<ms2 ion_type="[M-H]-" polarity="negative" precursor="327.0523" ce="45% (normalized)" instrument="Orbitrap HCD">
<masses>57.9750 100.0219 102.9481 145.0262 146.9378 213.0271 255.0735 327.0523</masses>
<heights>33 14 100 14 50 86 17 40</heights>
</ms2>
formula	C13H11F3N4OS
smiles	O=C(Nc1nnc2n1CCCS2)c1cccc(C(F)(F)F)c1
